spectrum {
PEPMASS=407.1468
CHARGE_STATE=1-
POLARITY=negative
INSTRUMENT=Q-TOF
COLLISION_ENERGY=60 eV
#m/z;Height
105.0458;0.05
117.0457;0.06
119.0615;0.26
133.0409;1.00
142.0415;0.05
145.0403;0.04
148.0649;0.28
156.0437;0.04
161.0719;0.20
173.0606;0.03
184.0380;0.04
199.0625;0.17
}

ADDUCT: [M+HCOO]-
FORMULA: C19H18N6O2
SMILES: CC(=O)Nc1ccc(NCc2nnc3n(C)c(=O)c4ccccc4n23)cc1
NAME: N-{4-[({4-methyl-5-oxo-4H,5H-[1,2,4]triazolo[4,3-a]quinazolin-1-yl}methyl)amino]phenyl}acetamide
